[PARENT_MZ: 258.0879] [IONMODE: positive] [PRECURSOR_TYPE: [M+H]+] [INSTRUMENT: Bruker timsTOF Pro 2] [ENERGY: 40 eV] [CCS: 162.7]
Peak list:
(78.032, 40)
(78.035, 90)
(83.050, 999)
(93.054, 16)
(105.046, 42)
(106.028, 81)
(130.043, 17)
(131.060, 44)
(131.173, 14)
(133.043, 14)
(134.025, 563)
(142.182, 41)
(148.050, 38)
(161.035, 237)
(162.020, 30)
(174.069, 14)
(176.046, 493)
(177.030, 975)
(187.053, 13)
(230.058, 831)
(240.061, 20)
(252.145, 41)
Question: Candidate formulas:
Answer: C13H11N3O3 (+2.3 ppm), C8H20ClN3S2 (+7.4 ppm), C9H17ClFNO4 (-9.3 ppm); 21 CHNOPSFCl formulas within 10 ppm
Question: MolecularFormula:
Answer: C13H11N3O3
Question: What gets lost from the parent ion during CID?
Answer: C2H4 (ethylene) to 230.058
Question: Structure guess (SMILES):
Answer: O=c1[nH]c2cc(-c3noc(C4CCC4)n3)ccc2o1
